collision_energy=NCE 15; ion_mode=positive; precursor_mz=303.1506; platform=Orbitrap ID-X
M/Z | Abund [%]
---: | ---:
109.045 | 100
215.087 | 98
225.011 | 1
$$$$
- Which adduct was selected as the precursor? [M+H]+
- MolecularFormula: C17H19FN2O2
- Substructure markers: 109.045 = fluorobenzyl
- Any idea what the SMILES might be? CC(NCc1ccc(OCc2ccccc2F)cc1)C(N)=O
- Structure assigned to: Priralfinamide
